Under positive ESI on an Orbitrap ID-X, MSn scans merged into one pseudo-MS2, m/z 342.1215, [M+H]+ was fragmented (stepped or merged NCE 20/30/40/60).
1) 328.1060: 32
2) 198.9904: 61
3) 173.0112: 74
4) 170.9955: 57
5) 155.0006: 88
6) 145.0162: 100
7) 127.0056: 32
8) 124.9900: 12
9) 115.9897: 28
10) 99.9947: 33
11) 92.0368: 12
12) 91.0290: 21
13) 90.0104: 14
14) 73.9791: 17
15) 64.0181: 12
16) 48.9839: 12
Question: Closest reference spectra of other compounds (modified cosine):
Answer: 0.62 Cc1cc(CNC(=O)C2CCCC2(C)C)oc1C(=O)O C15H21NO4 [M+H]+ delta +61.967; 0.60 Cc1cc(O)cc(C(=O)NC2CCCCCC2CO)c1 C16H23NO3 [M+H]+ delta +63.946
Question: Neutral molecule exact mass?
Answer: 341.1142
Question: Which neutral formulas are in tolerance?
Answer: C15H20ClN3O4 (0.0 ppm), C14H20N3O5P (+0.5 ppm), C13H22ClF2N3OS (+0.6 ppm), C17H11N9 (+1.4 ppm), C16H15F4N3O (-2.6 ppm); 29 CHNOPSFCl formulas within 5 ppm
Question: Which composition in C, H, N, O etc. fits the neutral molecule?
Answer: C15H20ClN3O4
Question: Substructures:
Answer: ester, methoxy, urea, pyridine, aryl chloride
Question: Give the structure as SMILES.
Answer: COC(=O)c1ncc(NC(=O)NCC2CCCC(C)O2)cc1Cl
